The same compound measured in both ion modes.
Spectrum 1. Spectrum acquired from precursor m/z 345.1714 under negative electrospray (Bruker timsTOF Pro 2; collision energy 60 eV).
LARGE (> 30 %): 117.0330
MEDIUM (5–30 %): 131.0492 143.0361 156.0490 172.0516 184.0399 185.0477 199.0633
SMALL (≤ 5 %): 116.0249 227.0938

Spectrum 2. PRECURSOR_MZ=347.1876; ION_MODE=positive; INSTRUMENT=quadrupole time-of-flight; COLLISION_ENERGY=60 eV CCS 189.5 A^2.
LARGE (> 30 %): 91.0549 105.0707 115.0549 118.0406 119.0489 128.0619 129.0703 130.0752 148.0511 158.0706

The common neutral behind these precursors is 346.1787 from 345.1714 as [M-H]-; 346.1803 from 347.1876 as [M+H]+.
Question: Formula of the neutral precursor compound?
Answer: C21H22N4O
Question: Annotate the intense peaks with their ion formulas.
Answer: from the [M+H]+ precursor, 148.0511 C7H6N3O+; 119.0489 C8H7O+; 118.0406 C6H4N3+; 115.0549 C9H7+; 105.0707 C8H9+
Question: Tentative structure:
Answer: Cc1ccccc1C1CC(N(C(=O)c2cnc3cn[nH]c3c2)C2CC2)C1
